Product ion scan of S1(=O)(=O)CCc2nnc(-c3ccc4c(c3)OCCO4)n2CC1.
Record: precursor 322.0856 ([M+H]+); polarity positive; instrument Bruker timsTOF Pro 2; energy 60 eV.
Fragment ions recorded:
<mz>146.073 161.059 162.056 174.067 200.083 202.098 230.093 256.109</mz>
<i>0.39 0.25 0.88 1.00 0.30 0.55 0.26 0.26</i>
<ann>"C8H8N3+" "" "" "C9H8N3O+" "C11H10N3O+" "C11H12N3O+" "C12H12N3O2+" "C14H14N3O2+"</ann>
